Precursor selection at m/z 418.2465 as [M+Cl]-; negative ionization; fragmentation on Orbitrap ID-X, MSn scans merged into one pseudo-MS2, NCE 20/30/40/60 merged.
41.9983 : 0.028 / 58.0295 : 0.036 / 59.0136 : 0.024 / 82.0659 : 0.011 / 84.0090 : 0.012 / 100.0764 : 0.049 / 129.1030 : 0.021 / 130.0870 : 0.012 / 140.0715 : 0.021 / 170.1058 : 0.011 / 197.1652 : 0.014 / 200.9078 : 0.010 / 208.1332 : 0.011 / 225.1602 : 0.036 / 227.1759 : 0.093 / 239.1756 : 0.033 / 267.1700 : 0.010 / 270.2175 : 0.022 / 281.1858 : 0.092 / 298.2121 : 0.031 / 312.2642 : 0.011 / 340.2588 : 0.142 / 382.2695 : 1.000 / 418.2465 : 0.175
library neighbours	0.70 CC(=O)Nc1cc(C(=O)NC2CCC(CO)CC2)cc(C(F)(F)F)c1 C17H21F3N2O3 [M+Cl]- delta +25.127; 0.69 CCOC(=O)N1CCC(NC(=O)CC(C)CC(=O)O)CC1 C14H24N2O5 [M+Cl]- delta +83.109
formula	C20H37N3O4
neutral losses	ClH (hydrogen chloride) to 382.2695
diagnostic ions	41.9983 = cyanate
groups	amide; aldehyde
name	Calpain inhibitor I
smiles	CCCCC(C=O)NC(=O)C(CC(C)C)NC(=O)C(CC(C)C)NC(C)=O
